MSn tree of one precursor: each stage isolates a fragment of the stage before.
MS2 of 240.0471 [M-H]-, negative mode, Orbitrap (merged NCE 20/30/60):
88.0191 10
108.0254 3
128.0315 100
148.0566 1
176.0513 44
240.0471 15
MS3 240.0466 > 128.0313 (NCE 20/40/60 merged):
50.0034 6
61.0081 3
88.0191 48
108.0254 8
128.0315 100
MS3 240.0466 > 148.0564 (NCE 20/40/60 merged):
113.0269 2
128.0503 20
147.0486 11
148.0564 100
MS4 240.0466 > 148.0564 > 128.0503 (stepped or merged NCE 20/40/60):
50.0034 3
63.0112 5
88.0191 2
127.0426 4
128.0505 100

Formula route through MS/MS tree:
C11H8F2NO3- -(C5H4O3)-> C6H4F2N-
C11H8F2NO3- -(C2HFO3)-> C9H7FN- -(FH)-> C9H6N-
Formula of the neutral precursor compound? C11H9F2NO3. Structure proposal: O=C(O)C1(C(=O)Nc2c(F)cccc2F)CC1.
